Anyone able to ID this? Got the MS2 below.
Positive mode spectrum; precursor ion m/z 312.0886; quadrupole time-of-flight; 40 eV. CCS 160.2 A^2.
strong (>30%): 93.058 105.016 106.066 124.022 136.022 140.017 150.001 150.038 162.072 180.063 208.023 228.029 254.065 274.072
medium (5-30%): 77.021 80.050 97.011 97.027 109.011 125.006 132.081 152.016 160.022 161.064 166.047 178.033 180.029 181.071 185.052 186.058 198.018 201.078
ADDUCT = [M+H]+
FORMULA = C12H16F3NO3S
SMILES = CCS(=O)(=O)c1ccccc1NCC(C)(O)C(F)(F)F
